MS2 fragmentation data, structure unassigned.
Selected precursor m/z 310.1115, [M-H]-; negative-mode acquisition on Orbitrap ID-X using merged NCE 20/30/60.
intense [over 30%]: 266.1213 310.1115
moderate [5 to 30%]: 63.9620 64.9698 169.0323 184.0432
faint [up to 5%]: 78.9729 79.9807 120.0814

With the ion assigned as [M-H]-, the free molecule has mass 310.1115 + 1.0073 = 311.1188.
17 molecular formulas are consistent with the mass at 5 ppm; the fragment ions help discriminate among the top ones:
C15H21NO4S -1.1 ppm, 100%
C13H15F2N5O2 -1.9 ppm, 73%
C8H21N7O2S2 -3.3 ppm, 100%
C14H19FN3O2P -3.6 ppm, 54%
In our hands C15H21NO4S and C8H21N7O2S2 covered the product ions equally; we went with C15H21NO4S (-1.1 ppm, RDBE 6).
The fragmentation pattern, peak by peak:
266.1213 C14H20NO2S-, loss of carbon dioxide (CO2)
184.0432 C8H10NO2S-, loss of C7H10O2
169.0323 C8H9O2S-, loss of C7H11NO2
64.9698 HO2S-, loss of C15H19NO2
63.9620 O2S-, loss of C15H20NO2
Here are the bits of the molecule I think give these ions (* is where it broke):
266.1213 *CCC1CCCN1S(=O)(=O)c1cc(C)ccc1C
184.0432 *N(*)S(=O)(=O)c1cc(C)ccc1C
169.0323 *S(=O)(=O)c1cc(C)ccc1C
The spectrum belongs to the C15H21NO4S compound Cc1ccc(C)c(S(=O)(=O)N2CCCC2CCC(=O)O)c1.
